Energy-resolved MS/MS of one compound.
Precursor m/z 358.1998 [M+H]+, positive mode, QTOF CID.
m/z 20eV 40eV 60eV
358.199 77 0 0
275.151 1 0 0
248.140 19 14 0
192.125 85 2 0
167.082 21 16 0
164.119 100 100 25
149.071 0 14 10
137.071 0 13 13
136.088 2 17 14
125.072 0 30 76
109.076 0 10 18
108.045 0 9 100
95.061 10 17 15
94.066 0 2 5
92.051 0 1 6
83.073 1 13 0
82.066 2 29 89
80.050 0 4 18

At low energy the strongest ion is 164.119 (C9H14N3+), but at high energy 108.045 (C6H6NO+) outgrows it.
fragments	248.140 C13H18N3O2+, 192.125 C9H14N5+, 167.082 C8H11N2O2+, 164.119 C9H14N3+, 149.071 C8H9N2O+, 137.071 C7H9N2O+, 125.072 C6H9N2O+, 109.076 C6H9N2+
formula	C17H23N7O2
smiles	CC(=O)NCc1cc(OC2CCN(Cc3nnnn3C3CC3)C2)ccn1
